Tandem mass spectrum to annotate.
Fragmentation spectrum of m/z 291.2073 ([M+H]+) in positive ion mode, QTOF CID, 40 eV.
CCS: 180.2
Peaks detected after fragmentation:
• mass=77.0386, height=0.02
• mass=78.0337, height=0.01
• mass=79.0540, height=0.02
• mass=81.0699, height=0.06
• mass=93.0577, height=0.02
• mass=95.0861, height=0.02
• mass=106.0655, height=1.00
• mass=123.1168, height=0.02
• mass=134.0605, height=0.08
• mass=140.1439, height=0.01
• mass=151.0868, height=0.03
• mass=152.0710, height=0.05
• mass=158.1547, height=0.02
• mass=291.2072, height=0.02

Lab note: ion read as [M+H]+, so M = 291.2073 - 1.0073 = 290.2000 Da.
8 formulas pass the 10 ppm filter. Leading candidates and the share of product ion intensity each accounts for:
C17H26N2O2 +2.1 ppm, 100%
C12H27ClN6 +5.0 ppm, 14%
C10H23FN8O +7.4 ppm, 12%
Result: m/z 158.1547 explained (C9H20NO+, C17H26N2O2); not explained (C12H27ClN6).
Formula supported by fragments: C17H26N2O2, +2.1 ppm, RDBE 6.
Reading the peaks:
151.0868 C8H11N2O+, loss of C9H16O
134.0605 C8H8NO+, loss of C9H19NO
106.0655 C7H8N+, loss of C10H19NO2
81.0699 C6H9+, loss of C11H18N2O2
Likely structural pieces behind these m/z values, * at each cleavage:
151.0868 *NC(=O)CCc1ccncc1
134.0605 *C(=O)CCc1ccncc1
106.0655 *CCc1ccncc1
81.0699 *C1CCCCC1
Formula C17H26N2O2 - structure O=C(CCc1ccncc1)NC(CO)CC1CCCCC1.
